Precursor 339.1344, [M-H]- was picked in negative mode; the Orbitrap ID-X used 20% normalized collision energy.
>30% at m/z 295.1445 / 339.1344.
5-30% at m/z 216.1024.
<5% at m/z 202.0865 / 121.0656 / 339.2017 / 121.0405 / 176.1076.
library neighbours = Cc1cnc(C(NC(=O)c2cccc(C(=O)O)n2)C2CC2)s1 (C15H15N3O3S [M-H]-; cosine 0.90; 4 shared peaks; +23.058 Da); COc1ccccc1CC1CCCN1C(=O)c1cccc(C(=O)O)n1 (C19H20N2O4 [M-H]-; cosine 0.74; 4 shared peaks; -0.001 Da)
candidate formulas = C19H20N2O4 (-1.9 ppm), C11H22ClFN6O3 (-2.7 ppm), C10H19F3N8S (+3.3 ppm), C12H25FN4O2S2 (+4.1 ppm); 30 CHNOPSFCl formulas within 5 ppm
formula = C19H20N2O4
precursor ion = C19H19N2O4-
fragments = 295.1445 C18H19N2O2-; 216.1024 C13H14NO2-; 202.0865 C12H12NO2-; 121.0656 C8H9O-
rdbe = 11
smiles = COc1cccc(CC2CCCN2C(=O)c2cncc(C(=O)O)c2)c1
